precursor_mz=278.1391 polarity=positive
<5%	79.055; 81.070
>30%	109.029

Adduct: [M+H]+
Formula: C15H19NO4
Smiles: Cc1ccc(C(=O)N2C(C(=O)O)CC3CCCCC32)o1
Instrument: Bruker timsTOF Pro 2
Collision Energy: 60 eV
Ccs: 160.5
